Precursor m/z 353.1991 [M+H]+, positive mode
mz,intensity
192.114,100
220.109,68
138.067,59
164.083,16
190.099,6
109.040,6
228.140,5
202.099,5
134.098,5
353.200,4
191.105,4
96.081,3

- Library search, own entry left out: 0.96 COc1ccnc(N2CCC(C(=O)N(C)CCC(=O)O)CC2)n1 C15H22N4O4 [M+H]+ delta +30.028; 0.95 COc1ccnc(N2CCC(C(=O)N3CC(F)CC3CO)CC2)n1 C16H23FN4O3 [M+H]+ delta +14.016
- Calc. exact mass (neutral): 352.1911
- What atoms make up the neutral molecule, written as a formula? C17H25FN4O3
- Which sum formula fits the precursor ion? C17H26FN4O3+
- Fragment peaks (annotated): 228.140 C12H19FNO2+; 191.105 C12H15O2+; 134.098 C6H13FNO+
- Best-matching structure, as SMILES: COc1ccnc(N2CCC(C(=O)N3CCCC(F)(CO)C3)CC2)n1
- So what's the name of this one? {3-fluoro-1-[1-(4-methoxypyrimidin-2-yl)piperidine-4-carbonyl]piperidin-3-yl}methanol
- MS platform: Bruker timsTOF Pro 2
- Collision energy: 40 eV
- Collision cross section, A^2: 180.5
